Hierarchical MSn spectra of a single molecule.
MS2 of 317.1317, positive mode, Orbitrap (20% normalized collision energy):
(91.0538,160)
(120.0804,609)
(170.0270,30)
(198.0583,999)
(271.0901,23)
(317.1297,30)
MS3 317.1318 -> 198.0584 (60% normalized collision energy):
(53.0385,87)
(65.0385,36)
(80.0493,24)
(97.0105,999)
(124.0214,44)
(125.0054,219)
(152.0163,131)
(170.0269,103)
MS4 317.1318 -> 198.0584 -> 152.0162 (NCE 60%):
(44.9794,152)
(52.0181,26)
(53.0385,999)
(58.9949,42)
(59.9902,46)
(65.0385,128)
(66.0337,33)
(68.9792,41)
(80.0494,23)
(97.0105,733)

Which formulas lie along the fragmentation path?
C17H21N2O2S+ -(C8H9N)-> C9H12NO2S+ -(C2H6O)-> C7H6NOS+
- How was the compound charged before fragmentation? [M+H]+
- Give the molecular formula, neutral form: C17H20N2O2S
- What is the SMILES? CCOC(=O)c1c(N)sc2c1CCN(Cc1ccccc1)C2
- Which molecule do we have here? Tinoridine
